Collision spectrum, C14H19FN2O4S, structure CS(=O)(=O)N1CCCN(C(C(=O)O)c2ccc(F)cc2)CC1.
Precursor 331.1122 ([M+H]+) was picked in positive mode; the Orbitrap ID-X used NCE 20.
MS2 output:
<moz>179.085 331.111 153.034 285.106 98.084 125.039</moz>
<height>1.00 0.33 0.30 0.14 0.03 0.02</height>
<annotation>"C6H15N2O2S+" "C14H20FN2O4S+" "C8H6FO2+" "C13H18FN2O2S+" "C5H10N2+" "C7H6FO+"</annotation>
